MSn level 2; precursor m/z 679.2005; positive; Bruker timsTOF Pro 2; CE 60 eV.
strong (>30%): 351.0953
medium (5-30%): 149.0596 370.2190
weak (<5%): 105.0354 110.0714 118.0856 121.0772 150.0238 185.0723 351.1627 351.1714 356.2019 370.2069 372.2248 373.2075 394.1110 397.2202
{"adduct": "[2M+Na]+", "formula": "C17H16N2O5", "smiles": "COC(=O)c1ccc(C(=O)NCc2cccc3c2OCCO3)nc1", "name": "methyl 6-{[(2,3-dihydro-1,4-benzodioxin-5-yl)methyl]carbamoyl}pyridine-3-carboxylate"}
